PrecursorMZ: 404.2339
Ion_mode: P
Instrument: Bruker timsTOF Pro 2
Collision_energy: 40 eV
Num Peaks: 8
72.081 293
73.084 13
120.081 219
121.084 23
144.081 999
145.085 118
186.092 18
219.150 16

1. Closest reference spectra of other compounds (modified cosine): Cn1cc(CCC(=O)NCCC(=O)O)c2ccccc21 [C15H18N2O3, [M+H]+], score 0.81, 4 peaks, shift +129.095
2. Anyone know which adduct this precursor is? [M+H]+
3. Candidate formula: C25H29N3O2
4. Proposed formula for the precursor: C25H30N3O2+
5. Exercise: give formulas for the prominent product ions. 144.081 C10H10N+, 120.081 C8H10N+, 72.081 C4H10N+
6. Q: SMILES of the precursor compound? CC(CC(=O)NC(Cc1ccccc1)C(=O)N1CCCC1)c1c[nH]c2ccccc12
